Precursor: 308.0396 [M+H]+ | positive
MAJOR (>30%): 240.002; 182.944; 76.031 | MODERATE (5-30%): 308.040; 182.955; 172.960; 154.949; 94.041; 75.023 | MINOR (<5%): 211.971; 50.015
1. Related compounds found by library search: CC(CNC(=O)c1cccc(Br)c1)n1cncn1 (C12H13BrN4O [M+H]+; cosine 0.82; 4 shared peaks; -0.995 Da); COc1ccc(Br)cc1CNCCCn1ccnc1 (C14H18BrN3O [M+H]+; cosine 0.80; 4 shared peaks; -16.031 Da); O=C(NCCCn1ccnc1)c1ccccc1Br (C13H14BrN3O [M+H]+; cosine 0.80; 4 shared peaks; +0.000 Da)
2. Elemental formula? C13H14BrN3O
3. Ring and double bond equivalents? 8
4. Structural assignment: n1ccn(CCCNC(=O)c2cccc(Br)c2)c1
5. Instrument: Orbitrap ID-X, MSn scans merged into one pseudo-MS2
6. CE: NCE 20/30/40/60 merged
